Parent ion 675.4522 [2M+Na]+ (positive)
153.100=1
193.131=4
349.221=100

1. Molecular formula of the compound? C16H30N4O3
2. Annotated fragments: 349.221 C16H30N4NaO3+, 193.131 C9H18N2NaO+
3. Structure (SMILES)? CC(C)NC(=O)CCNC(=O)NCCC(=O)N1CCCCCC1
4. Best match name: 3-({[3-(azepan-1-yl)-3-oxopropyl]carbamoyl}amino)-N-(propan-2-yl)propanamide
5. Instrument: Bruker timsTOF Pro 2
6. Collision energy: stepped 20/40/60 eV
7. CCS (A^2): 268.3
